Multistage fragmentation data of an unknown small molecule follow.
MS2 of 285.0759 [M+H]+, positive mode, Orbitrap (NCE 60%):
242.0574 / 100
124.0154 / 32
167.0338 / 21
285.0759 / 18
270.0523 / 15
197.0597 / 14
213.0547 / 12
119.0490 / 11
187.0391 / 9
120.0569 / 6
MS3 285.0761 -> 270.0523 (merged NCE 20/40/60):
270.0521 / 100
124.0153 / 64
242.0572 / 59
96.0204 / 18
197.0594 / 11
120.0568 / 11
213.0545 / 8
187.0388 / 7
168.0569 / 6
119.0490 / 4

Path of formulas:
C16H13O5+ -(CH3)-> C15H10O5+
Formula: C16H12O5
Np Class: Shikimates and Phenylpropanoids; Flavonoids
Name: Genkwanin
Smiles: c1(-c2cc(=O)c3c(O)cc(OC)cc3o2)ccc(O)cc1
Reported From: Salvia rosmarinus, Daphne genkwa, Salvia yosgadensis and others
